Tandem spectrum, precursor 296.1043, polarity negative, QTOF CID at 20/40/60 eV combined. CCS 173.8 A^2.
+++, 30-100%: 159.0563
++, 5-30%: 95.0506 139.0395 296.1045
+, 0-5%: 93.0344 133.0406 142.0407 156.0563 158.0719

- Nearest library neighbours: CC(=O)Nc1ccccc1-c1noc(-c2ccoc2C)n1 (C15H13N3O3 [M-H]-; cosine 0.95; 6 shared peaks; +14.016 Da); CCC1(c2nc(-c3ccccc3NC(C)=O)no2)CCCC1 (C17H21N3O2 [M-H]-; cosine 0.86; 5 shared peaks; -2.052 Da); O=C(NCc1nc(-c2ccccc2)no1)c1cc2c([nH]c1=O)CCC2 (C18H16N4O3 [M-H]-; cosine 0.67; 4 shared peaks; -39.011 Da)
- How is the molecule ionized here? [M-H]-
- Mass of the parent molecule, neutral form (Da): 297.1113
- Formulas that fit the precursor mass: C16H15N3O3 (+0.8 ppm), C14H17F2N3S (+1.5 ppm), C13H16FN3O4 (-3.1 ppm); 33 CHNOPSFCl formulas within 10 ppm
- Elemental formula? C16H15N3O3
- Which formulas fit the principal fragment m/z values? 158.0719 C9H8N3-; 156.0563 C9H6N3-; 142.0407 C8H4N3-; 95.0506 C6H7O-
- Best-matching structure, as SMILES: CC(=O)Nc1ccccc1-c1noc(-c2cc(C)oc2C)n1
